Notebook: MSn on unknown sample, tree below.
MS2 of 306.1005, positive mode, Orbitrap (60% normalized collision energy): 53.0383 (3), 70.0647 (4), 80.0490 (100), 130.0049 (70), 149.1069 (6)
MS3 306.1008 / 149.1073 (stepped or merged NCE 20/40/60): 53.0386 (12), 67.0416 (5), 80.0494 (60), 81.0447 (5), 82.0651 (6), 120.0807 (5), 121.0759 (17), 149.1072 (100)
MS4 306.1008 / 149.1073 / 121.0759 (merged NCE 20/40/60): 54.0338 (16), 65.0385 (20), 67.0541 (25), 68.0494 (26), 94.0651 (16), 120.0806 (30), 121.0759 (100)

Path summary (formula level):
C15H17ClN3O2+, minus C6H4ClNO2 gives C9H13N2+, minus C2H4 gives C7H9N2+
Adduct: [M+H]+
Formula: C15H16ClN3O2
Smiles: O=C(Cn1cccc1)N1CCC(Oc2ccncc2Cl)C1
